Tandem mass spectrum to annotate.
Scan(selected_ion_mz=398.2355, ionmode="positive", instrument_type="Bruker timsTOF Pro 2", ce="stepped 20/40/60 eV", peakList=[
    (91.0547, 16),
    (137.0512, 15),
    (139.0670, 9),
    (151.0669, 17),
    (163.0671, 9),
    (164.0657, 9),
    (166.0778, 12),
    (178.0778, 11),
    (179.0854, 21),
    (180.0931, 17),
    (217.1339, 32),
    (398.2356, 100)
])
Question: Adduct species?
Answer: [M+H]+
Question: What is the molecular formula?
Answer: C22H28FN5O
Question: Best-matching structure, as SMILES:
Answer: c1cc(C(=O)N2CCN(c3ccc(F)cn3)CC2)ccc1CN1CCN(C)CC1
